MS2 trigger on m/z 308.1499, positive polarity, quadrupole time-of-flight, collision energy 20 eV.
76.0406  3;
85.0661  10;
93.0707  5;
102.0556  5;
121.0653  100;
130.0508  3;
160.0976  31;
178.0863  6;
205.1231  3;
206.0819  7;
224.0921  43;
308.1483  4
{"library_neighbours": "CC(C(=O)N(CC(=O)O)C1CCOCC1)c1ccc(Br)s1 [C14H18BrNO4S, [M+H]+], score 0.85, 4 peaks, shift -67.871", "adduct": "[M+H]+", "neutral_mass": "307.1420", "formula": "C16H21NO5", "smiles": "CC(Oc1ccccc1)C(=O)N(CC(=O)O)C1CCOCC1"}
